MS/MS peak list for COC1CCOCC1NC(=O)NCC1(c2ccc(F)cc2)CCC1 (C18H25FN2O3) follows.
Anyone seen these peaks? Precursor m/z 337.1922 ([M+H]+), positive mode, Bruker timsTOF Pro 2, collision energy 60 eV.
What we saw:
70.066:36[C4H8N+] 71.050:3[C4H7O+] 82.066:3[C5H8N+] 83.030:10 83.050:25[C5H7O+] 85.066:3[C5H9O+] 100.076:9[C5H10NO+] 109.045:100[C7H6F+] 135.061:3[C9H8F+]
CCS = 172.2
